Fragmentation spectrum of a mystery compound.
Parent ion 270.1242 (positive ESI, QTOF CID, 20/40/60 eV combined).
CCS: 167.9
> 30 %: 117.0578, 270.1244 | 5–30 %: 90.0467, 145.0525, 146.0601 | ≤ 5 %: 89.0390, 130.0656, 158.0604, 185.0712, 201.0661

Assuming [M+H]+, what neutral mass results? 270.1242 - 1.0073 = 269.1169 Da.
Note: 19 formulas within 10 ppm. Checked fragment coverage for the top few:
C15H15N3O2 +1.8 ppm, 100%
C12H16FN3O3 -2.4 ppm, 96%
C13H20NO3P -4.3 ppm, 96%
C10H16ClN7 +5.0 ppm, 88%
C8H12FN9O +7.6 ppm, 99%
Rather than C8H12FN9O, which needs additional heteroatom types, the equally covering C15H15N3O2 is selected (+1.8 ppm, RDBE 10).
Peak-by-peak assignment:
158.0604 C10H8NO+, loss of C5H8N2O
146.0601 C9H8NO+, loss of C6H8N2O
145.0525 C9H7NO+, loss of C6H9N2O
117.0578 C8H7N+, loss of C7H9N2O2
Possible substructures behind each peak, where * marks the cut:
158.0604 *COc1ccc2ncccc2c1
146.0601 *Oc1ccc2ncccc2c1
145.0525 *Oc1ccc2ncccc2c1
We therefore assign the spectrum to CCCc1nc(COc2ccc3ncccc3c2)no1, a compound of formula C15H15N3O2.
